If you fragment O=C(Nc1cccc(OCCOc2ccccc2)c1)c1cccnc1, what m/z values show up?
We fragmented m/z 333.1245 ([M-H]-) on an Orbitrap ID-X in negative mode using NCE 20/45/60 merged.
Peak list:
93.0342 <17>
134.0246 <48>
160.0401 <2>
168.0454 <3>
211.0513 <24>
212.0589 <14>
239.0823 <3>
333.1245 <100>
